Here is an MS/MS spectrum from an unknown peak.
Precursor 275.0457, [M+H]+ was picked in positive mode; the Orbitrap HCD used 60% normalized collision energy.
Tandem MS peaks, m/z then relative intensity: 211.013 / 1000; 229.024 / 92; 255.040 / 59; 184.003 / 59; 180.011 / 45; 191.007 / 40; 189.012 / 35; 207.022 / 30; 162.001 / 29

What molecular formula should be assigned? C11H9F3N2OS. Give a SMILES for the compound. OC1CN(c2nc3c(C(F)(F)F)cccc3s2)C1.
